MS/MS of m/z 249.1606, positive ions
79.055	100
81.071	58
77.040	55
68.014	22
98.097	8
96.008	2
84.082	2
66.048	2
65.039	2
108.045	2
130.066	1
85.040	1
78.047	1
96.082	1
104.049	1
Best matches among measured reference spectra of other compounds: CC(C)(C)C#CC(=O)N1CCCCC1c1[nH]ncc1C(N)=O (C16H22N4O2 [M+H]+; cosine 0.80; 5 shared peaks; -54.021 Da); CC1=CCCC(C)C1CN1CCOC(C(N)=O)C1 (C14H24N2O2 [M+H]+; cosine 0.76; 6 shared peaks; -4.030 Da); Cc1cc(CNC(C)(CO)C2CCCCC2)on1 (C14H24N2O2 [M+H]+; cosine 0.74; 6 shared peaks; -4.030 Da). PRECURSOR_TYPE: [M+H]+. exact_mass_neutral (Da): 248.1525. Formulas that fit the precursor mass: C12H25O3P (-3.3 ppm), C14H20N2O2 (+3.4 ppm), C9H21ClN6 (+6.9 ppm); 7 CHNOPSFCl formulas within 10 ppm. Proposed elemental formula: C14H20N2O2. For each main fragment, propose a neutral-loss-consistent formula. 98.097 C6H12N+; 81.071 C6H9+; 79.055 C6H7+; 77.040 C6H5+; 68.014 C3H2NO+. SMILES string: CC(C)(C)c1nocc1C(=O)N1C2CCC1CC2. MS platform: Bruker timsTOF Pro 2. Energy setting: 60 eV.
